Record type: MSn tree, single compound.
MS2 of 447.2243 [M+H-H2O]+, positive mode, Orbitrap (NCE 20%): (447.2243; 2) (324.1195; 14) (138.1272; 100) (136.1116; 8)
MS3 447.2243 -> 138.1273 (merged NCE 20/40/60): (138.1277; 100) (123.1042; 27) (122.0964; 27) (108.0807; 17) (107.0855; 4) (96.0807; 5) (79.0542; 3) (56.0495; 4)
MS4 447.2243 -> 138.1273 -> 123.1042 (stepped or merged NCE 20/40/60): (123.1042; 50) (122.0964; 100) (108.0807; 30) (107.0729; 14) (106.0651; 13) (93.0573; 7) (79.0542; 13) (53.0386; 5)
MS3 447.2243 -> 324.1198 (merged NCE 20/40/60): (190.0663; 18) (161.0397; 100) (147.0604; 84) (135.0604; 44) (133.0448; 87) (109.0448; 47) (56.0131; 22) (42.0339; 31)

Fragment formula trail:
C28H29F2N2O+ -(C19H13F2NO)-> C9H16N+ -(CH3)-> C8H13N+
C28H29F2N2O+ -(C8H13N)-> C20H16F2NO+
- Formula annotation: C28H30F2N2O2
- SMILES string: CC1(C)C=C(CN2CC(=Cc3ccc(F)cc3)C(=O)C(=Cc3ccc(F)cc3)C2)C(C)(C)N1O
